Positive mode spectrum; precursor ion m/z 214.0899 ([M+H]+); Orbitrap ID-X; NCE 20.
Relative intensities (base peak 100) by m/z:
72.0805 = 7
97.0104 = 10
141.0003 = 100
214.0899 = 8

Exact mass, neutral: 213.0823
Candidate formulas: C8H9F2N5 (+0.1 ppm), C10H15NO2S (+1.3 ppm), C7H16FNO3S (-4.1 ppm)
Predicted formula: C10H15NO2S
Parent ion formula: C10H16NO2S+
Assigned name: 5-[(diethylamino)methyl]thiophene-2-carboxylic acid
Enter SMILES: CCN(CC)Cc1ccc(C(=O)O)s1
